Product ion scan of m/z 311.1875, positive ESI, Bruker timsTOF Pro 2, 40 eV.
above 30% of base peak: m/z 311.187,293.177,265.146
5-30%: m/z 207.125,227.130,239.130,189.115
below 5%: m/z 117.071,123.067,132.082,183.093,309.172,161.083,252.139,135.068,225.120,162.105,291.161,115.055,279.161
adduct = [M+H]+
precursor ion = C18H23N4O+
formula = C18H22N4O
smiles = OCC1CCCN1c1cc(N2CCc3ccccc3C2)ncn1
